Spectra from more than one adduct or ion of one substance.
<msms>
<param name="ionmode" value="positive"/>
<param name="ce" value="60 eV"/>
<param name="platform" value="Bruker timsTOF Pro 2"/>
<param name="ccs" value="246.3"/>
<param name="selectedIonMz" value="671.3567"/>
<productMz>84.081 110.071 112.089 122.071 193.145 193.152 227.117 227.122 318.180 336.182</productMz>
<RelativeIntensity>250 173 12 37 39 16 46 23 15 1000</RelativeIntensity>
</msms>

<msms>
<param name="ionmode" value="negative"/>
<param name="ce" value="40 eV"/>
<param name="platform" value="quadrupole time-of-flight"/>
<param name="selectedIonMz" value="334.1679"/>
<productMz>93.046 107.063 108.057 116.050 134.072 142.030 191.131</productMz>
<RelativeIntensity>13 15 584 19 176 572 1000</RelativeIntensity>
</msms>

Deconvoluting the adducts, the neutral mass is 335.1747 from 671.3567 as [2M+H]+; 335.1752 from 334.1679 as [M-H]-.
Q: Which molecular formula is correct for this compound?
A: C19H21N5O
Q: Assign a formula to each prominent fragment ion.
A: from the [2M+H]+ precursor, 336.182 C19H22N5O+, 227.117 C14H15N2O+, 193.145 C10H17N4+, 110.071 C5H8N3+, 84.081 C5H10N+
Q: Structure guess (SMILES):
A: Cc1ccc(NC2CCN(C(=O)Cc3ccc(C#N)cc3)CC2)nn1
